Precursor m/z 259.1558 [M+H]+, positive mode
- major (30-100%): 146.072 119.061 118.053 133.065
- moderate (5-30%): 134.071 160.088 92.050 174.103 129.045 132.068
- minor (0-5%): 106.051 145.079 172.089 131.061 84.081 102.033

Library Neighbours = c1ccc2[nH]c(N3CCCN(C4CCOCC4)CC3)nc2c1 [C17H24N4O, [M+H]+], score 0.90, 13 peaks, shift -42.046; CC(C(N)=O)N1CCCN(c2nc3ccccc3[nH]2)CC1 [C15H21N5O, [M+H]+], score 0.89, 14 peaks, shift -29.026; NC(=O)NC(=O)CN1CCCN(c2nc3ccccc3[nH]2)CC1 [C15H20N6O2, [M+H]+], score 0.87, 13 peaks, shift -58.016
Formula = C14H18N4O
Precursor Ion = C14H19N4O+
Fragments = 160.088 C9H10N3+, 146.072 C8H8N3+, 134.071 C7H8N3+, 119.061 C7H7N2+, 118.053 C7H6N2+
Rdbe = 8
Smiles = CC(=O)N1CCCN(c2nc3ccccc3[nH]2)CC1
Instrument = Bruker timsTOF Pro 2
Collision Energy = 60 eV
Ccs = 154.3
